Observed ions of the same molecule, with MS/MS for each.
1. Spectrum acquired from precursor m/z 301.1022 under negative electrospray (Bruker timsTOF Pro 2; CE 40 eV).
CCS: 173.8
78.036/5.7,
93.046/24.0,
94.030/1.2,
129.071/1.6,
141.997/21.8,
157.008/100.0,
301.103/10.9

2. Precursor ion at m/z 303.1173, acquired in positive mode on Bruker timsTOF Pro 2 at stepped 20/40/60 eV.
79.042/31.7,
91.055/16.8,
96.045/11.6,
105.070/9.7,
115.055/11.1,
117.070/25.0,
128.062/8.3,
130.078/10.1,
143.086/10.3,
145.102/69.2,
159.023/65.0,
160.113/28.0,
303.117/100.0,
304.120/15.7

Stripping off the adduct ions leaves 302.1095 from 301.1022 as [M-H]-; 302.1100 from 303.1173 as [M+H]+.
Q: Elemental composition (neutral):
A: C16H18N2O2S
Q: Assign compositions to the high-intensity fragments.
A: from the [M+H]+ precursor, 160.113 C11H14N+, 145.102 C11H13+, 117.070 C9H9+, 91.055 C7H7+, 79.042 C5H5N+
Q: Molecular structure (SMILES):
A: CC1(CNS(=O)(=O)c2cccnc2)Cc2ccccc2C1
